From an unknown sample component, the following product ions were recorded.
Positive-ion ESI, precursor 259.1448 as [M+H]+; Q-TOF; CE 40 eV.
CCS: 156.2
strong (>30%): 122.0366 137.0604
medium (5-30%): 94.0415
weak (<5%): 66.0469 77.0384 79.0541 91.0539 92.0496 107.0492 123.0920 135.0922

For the [M+H]+ case the neutral comes to 259.1448 - 1.0073 = 258.1375 Da.
Mass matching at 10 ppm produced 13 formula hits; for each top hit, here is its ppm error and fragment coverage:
C12H19FN2O3 -1.7 ppm, 97%
C6H20FN6O2P +2.3 ppm, 98%
C15H18N2O2 +2.7 ppm, 97%
C13H23O3P -3.7 ppm, 93%
Equal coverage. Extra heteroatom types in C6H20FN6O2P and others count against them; C15H18N2O2 stands (+2.7 ppm, RDBE 8).
Fragment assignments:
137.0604 C8H9O2+, loss of C7H10N2
122.0366 C7H6O2+, loss of C8H13N2
94.0415 C6H6O+, loss of C9H13N2O
Our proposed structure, COc1ccc(CN(C)c2cccc(C)n2)cc1O, matches the formula C15H18N2O2.
